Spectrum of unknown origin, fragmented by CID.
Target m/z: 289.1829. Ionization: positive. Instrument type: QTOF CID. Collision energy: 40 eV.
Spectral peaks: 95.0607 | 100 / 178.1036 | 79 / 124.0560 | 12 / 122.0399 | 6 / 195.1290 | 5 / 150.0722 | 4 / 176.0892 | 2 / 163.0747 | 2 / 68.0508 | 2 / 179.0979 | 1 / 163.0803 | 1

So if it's [M+H]+, the molecule itself is 289.1829 - 1.0073 = 288.1756 Da.
Of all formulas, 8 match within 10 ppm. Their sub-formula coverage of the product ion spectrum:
C13H22F2N4O -1.9 ppm, 57%
C16H21FN4 +2.1 ppm, 99%
C11H24N6OS +8.3 ppm, 53%
C13H25FN4S -9.6 ppm, 56%
Note: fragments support C16H21FN4 best. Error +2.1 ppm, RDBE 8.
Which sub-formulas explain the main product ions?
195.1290 C11H16FN2+, loss of C5H6N2
178.1036 C11H13FN+, loss of C5H9N3
124.0560 C7H7FN+, loss of C9H15N3
122.0399 C7H5FN+, loss of C9H17N3
95.0607 C5H7N2+, loss of C11H15FN2
Parts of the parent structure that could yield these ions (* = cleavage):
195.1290 *NC1CCN(c2ccc(F)cc2)CC1
178.1036 *C1CCN(c2ccc(F)cc2)CC1
95.0607 *Cc1c[nH]nc1C
Spectrum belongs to 1-(4-fluorophenyl)-N-[(3-methyl-1H-pyrazol-4-yl)methyl]piperidin-4-amine (C16H21FN4); structure given as Cc1n[nH]cc1CNC1CCN(c2ccc(F)cc2)CC1.
